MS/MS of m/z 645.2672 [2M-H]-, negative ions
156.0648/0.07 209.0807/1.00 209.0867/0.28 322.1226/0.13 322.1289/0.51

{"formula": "C16H21NO6", "fragments": "322.1289 C16H20NO6-, 156.0648 C7H10NO3-", "smiles": "COc1cccc(COC(C)C(=O)N2CCOCC2C(=O)O)c1", "instrument": "Bruker timsTOF Pro 2", "collision_energy": "40 eV", "ccs": "242.2"}
